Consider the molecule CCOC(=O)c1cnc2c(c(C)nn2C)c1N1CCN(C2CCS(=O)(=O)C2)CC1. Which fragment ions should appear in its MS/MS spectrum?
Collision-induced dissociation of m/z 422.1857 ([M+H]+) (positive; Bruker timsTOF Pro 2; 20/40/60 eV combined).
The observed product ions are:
187.099 82 C10H11N4+
189.115 109 C10H13N4+
190.055 116
215.094 66 C11H11N4O+
257.128 68
258.173 129 C14H20N5+
284.151 46 C15H18N5O+
330.193 46 C17H24N5O2+
350.166 87 C16H24N5O2S+
376.146 168 C17H22N5O3S+
422.187 999 C19H28N5O4S+
Collision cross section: 200.0
